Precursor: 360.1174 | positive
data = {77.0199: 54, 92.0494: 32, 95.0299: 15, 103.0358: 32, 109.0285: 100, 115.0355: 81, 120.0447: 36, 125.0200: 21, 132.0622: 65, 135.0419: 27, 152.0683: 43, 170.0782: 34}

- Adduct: [M+H]+
- Give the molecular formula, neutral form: C15H16F3N3O4
- Molecular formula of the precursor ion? C15H17F3N3O4+
- Product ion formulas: 152.0683 C6H9F3N+; 132.0622 C6H8F2N+; 115.0355 C6H5F2+; 109.0285 C6H5O2+; 77.0199 C3H3F2+
- SMILES: Cc1occc1-c1cc(NC(=O)N2CCC(O)(C(F)(F)F)CC2)no1
- MS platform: Bruker timsTOF Pro 2
- Which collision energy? 60 eV
- Collision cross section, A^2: 181.1
